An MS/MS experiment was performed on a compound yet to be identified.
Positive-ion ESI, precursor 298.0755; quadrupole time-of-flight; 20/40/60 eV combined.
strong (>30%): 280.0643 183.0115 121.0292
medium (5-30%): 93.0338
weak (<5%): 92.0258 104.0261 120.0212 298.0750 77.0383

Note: [M+H]+ assumed; M = 298.0755 - 1.0073 = 297.0682 Da.
43 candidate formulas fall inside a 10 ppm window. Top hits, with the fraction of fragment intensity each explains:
C14H11N5OS -0.7 ppm, 100%
C11H9F2N5O3 +3.0 ppm, 100%
C13H15NO5S +3.8 ppm, 100%
C15H12N3O2P +5.1 ppm, 100%
The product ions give C13H15NO5S and C14H11N5OS the same support; formula: C13H15NO5S (+3.8 ppm, RDBE 7).
Top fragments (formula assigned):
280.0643 C13H14NO4S+, loss of water (H2O)
183.0115 C8H7O3S+, loss of C5H9NO2
Explained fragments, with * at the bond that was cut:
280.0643 *C(=O)C1(CNC(=O)c2ccc(S(C)(=O)=O)cc2)CC1
183.0115 *C(=O)c1ccc(S(C)(=O)=O)cc1
Candidate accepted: CS(=O)(=O)c1ccc(C(=O)NCC2(C(=O)O)CC2)cc1, C13H15NO5S.
